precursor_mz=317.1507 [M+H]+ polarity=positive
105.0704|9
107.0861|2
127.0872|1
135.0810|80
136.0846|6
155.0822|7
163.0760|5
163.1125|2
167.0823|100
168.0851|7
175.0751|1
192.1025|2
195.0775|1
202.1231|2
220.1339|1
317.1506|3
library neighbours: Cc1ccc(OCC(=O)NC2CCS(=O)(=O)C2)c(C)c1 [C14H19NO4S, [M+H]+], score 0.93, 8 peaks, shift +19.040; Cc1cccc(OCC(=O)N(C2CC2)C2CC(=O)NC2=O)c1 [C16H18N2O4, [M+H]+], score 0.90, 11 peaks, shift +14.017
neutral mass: 316.1423
candidate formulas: C17H20N2O4 (+3.5 ppm), C11H22F2N2O6 (-3.7 ppm), C8H25N6O3PS (-3.9 ppm), C9H25ClN6O2S (-4.4 ppm), C12H21ClN6O2 (+6.2 ppm); 46 CHNOPSFCl formulas within 10 ppm
formula: C17H20N2O4
precursor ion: C17H21N2O4+
smiles: Cc1ccc(C)c(OCC(=O)N(C2CC2)C2CC(=O)NC2=O)c1
instrument: Bruker timsTOF Pro 2
collision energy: 20 eV
